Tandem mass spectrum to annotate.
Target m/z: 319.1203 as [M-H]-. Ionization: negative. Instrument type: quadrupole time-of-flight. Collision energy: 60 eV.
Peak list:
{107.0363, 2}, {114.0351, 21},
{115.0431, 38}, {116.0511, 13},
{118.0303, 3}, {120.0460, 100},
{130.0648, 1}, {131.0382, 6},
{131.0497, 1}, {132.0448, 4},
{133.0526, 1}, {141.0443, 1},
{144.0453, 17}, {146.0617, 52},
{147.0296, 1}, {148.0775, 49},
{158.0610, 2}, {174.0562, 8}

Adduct [M-H]- -> M = 319.1203 + 1.0073 = 320.1276 Da
Neutral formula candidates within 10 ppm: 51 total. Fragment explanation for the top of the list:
C18H16N4O2 +0.8 ppm, 100%
C11H16N10S -1.4 ppm, 100%
C13H19F3N4S -2.1 ppm, 100%
C13H17ClN8 +3.5 ppm, 100%
Fragment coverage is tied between C18H16N4O2 and C11H16N10S; the assignment is C18H16N4O2 (+0.8 ppm, RDBE 13).
Can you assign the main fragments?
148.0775 C9H10NO-, loss of C9H5N3O
146.0617 C9H8NO-, loss of C9H7N3O
144.0453 C9H6NO-, loss of C9H9N3O
120.0460 C7H6NO-, loss of C11H9N3O
116.0511 C8H6N-, loss of C10H9N3O2
115.0431 C8H5N-, loss of C10H10N3O2
114.0351 C8H4N-, loss of C10H11N3O2
So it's O=C(c1ccc(-n2ccnn2)cc1)N1CCCc2cccc(O)c21, which fits C18H16N4O2.
